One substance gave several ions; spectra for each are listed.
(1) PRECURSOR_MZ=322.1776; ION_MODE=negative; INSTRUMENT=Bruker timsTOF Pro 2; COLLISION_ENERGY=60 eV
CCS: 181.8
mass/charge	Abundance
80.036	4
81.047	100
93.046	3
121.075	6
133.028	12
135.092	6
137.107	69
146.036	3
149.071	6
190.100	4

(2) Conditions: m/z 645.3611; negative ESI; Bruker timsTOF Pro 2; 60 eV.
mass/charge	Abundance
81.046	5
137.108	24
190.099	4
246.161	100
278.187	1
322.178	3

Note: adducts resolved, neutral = 323.1849 from 322.1776 as [M-H]-, 323.1842 from 645.3611 as [2M-H]-.
{"formula": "C16H25N3O4", "fragments": "from the [M-H]- precursor, 190.100 C10H12N3O-, 149.071 C8H9N2O-, 137.107 C8H13N2-, 135.092 C8H11N2-, 81.047 C4H5N2-", "smiles": "COC1CC(CC(=O)O)N(C(=O)c2cnn(CC(C)C)c2C)C1", "name": "2-{4-methoxy-1-[5-methyl-1-(2-methylpropyl)-1H-pyrazole-4-carbonyl]pyrrolidin-2-yl}acetic acid"}
